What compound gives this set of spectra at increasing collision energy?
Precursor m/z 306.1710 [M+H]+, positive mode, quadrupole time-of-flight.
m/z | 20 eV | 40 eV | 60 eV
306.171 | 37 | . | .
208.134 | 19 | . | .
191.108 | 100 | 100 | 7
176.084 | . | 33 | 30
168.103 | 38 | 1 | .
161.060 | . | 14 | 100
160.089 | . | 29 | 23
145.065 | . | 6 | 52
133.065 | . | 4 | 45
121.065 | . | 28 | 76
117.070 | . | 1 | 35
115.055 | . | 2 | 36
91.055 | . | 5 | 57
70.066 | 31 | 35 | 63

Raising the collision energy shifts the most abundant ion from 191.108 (C12H15O2+) to 161.060 (C10H9O2+).
fragments: 208.134 C12H18NO2+, 191.108 C12H15O2+, 176.084 C11H12O2+, 168.103 C9H14NO2+, 161.060 C10H9O2+, 160.089 C11H12O+, 145.065 C10H9O+, 133.065 C9H9O+
formula: C17H23NO4
name: 2-(2,4-dimethoxyphenyl)-1-(oxolane-3-carbonyl)pyrrolidine
smiles: C1CCC(c2ccc(OC)cc2OC)N1C(=O)C1CCOC1
